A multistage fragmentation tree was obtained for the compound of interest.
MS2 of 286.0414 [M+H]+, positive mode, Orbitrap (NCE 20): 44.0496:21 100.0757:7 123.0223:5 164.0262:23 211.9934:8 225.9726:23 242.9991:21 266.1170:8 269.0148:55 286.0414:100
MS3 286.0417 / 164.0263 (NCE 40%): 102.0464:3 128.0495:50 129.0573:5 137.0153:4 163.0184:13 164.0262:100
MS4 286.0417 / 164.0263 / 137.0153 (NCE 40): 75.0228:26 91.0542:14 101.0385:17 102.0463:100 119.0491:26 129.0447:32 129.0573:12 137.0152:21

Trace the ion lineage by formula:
C11H13ClN3O2S+, minus C2H6N2O2S gives C9H7ClN+, minus CHN gives C8H6Cl+
What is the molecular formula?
C11H12ClN3O2S
To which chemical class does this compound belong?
Organoheterocyclic compounds / Isoquinolines and derivatives
Predicted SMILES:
NCCNS(=O)(=O)c1ccc(Cl)c2ccncc12
